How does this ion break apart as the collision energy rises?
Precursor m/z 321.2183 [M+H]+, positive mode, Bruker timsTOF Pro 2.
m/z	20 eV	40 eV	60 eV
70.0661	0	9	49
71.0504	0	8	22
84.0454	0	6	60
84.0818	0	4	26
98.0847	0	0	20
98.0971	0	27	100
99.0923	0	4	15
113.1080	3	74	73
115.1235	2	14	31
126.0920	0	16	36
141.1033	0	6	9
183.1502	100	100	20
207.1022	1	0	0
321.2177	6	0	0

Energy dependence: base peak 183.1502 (C10H19N2O+) at low CE -> 98.0971 (C6H12N+) at high CE.
- Molecular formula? C18H28N2O3
- Translate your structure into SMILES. CCOc1ccccc1OCCCC(=O)N1CC(C)NC(C)C1
